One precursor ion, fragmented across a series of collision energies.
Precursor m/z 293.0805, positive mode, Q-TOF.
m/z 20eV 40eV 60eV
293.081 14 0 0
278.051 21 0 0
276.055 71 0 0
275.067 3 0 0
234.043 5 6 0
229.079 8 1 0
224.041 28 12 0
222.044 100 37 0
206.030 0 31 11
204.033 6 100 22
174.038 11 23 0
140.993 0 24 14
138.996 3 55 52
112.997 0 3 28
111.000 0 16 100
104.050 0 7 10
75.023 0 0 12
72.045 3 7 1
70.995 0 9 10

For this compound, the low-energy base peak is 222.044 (C10H9ClN3O+) and the high-energy base peak is 111.000 (C6H4Cl+).
Adduct: [M+H]+
Fragments: 276.055 C13H11ClN3O2+; 222.044 C10H9ClN3O+; 204.033 C10H7ClN3+; 138.996 C7H4ClO+; 111.000 C6H4Cl+; 75.023 C6H3+
Formula: C13H13ClN4O2
Smiles: c1ccc(Cl)cc1C(=O)Nc1ccn(CCC(N)=O)n1
